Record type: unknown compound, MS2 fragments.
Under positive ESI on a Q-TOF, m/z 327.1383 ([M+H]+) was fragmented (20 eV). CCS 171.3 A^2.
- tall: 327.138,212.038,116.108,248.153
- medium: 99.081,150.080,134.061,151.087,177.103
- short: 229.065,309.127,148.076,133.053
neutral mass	326.1300
precursor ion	C15H23N2O4S+
fragments	248.153 C14H20N2O2+, 212.038 C9H10NO3S+, 150.080 C8H10N2O+, 116.108 C6H14NO+, 99.081 C6H11O+
formula	C15H22N2O4S
rdbe	6
groups	amide, aniline nitrogen, sulfonamide, benzene ring
smiles	O=S(C)(=O)Nc1ccc(C)cc1C(=O)NC(C)C1CCCO1
